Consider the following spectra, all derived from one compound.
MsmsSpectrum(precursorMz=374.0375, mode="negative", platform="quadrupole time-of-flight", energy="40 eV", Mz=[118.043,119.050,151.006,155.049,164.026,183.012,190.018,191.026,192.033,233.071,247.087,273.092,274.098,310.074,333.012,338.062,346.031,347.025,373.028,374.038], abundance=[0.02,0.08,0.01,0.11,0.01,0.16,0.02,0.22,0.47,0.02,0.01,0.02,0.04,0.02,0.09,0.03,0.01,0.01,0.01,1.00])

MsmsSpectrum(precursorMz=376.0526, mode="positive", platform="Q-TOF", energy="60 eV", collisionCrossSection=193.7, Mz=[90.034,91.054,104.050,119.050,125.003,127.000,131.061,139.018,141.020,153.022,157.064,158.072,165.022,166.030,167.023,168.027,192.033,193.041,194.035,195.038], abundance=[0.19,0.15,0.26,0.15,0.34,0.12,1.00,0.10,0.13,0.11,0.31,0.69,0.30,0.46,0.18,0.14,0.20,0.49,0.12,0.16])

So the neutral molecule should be 375.0448 from 374.0375 as [M-H]-; 375.0453 from 376.0526 as [M+H]+.
Provide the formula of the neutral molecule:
C17H14ClN3O3S
Main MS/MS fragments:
from the [M+H]+ precursor, 192.033 C9H7ClN3+; 158.072 C9H8N3+; 119.050 C8H7O+; 91.054 C7H7+; 90.034 C6H4N+
Identify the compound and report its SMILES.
O=S(=O)(Nc1ccc(Cl)cc1-n1cccn1)c1ccc2c(c1)CCO2
